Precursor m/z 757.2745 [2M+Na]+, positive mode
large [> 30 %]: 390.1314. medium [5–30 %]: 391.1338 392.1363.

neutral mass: 367.1420
formula: C21H21NO5
fragments: 390.1314 C21H21NNaO5+
instrument: Bruker timsTOF Pro 2
collision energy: 60 eV
ccs: 259.4
